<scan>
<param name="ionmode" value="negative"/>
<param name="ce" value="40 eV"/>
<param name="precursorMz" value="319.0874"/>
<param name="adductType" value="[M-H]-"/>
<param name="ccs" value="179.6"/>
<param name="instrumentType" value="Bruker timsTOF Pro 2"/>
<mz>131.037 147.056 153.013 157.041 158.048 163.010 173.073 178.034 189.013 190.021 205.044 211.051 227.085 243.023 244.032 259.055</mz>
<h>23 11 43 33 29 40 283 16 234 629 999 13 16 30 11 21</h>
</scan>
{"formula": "C14H16N4O3S", "groups": "amide; methoxy; urea; thioether; benzene ring; imidazole", "smiles": "COc1cccc(-n2ccnc2SCCC(=O)NC(N)=O)c1", "name": "(3-{[1-(3-methoxyphenyl)-1H-imidazol-2-yl]sulfanyl}propanoyl)urea"}
